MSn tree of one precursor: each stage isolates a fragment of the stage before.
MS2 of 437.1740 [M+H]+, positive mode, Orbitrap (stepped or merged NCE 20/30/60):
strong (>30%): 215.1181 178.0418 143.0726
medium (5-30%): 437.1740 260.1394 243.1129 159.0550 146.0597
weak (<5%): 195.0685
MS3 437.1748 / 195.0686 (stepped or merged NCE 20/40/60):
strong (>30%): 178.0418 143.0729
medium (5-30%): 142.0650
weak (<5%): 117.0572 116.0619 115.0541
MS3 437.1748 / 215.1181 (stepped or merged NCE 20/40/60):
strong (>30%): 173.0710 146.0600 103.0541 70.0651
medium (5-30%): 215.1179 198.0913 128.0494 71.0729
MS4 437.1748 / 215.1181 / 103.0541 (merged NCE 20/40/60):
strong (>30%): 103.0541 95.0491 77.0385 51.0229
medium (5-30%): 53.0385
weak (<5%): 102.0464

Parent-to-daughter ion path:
C24H26ClN4O2+, minus C14H14N2O2 gives C10H12ClN2+
C24H26ClN4O2+, minus C11H11ClN2O gives C13H15N2O+
State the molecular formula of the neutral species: C24H25ClN4O2. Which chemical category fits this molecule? Organoheterocyclic compounds > Diazanaphthalenes > Benzodiazines. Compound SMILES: CC(C)Cn1nc(CC(=O)NCCc2c[nH]c3ccc(Cl)cc23)c2ccccc2c1=O.
